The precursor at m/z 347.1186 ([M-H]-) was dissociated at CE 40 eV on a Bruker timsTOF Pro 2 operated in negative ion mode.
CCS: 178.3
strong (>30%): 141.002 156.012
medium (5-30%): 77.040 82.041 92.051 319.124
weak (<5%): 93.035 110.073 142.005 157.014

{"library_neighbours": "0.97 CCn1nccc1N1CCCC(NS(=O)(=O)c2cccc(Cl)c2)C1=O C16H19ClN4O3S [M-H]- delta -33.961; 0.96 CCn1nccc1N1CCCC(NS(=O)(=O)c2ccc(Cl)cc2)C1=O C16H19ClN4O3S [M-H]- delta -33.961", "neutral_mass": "348.1256", "candidate_formulas": "C16H20N4O3S (+0.8 ppm), C14H22F2N4S2 (+1.4 ppm), C13H27ClF2N2S2 (-3.9 ppm); 85 CHNOPSFCl formulas within 10 ppm", "formula": "C16H20N4O3S", "fragments": "156.012 C6H6NO2S-; 141.002 C6H5O2S-; 82.041 C3H4N3-", "smiles": "CCn1nccc1N1CCCC(NS(=O)(=O)c2ccccc2)C1=O"}
